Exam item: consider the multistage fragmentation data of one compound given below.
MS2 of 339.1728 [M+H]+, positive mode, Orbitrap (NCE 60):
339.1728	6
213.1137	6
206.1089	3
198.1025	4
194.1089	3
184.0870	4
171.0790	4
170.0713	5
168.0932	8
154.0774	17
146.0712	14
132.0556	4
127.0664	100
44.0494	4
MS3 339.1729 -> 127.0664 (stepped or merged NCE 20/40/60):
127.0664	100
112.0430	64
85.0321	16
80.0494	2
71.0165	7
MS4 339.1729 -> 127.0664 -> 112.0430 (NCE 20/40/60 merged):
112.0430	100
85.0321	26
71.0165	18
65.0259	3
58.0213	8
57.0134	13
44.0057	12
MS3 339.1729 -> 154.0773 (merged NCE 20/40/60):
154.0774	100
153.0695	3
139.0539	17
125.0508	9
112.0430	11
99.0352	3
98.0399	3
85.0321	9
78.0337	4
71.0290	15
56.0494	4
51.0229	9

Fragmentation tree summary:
C18H20FN6+ -(C12H12N4)-> C6H8FN2+ -(CH3)-> C5H5FN2+
C18H20FN6+ -(C11H11N3)-> C7H9FN3+
- Anyone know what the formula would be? C18H19FN6
- Structural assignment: c1(C#N)ccc(N2CC3CN(c4ncnc(CC)c4F)CC3C2)cn1
